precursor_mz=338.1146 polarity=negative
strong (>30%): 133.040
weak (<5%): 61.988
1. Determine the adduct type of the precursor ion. [M-H]-
2. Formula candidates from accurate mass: C18H17N3O4 (-0.1 ppm), C8H21ClF3N7S (-0.3 ppm), C18H23ClFNS (-1.5 ppm), C13H18ClN7O2 (+2.4 ppm); 32 CHNOPSFCl formulas within 5 ppm
3. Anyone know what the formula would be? C18H17N3O4
4. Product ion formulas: 133.040 C7H5N2O-
5. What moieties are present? ester; amide; methoxy; benzene ring; furan; pyrazole
6. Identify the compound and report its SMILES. COC(=O)c1ccc(C(=O)NCCn2cc(-c3ccco3)cn2)cc1
7. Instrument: Orbitrap ID-X
8. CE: 30% (normalized)
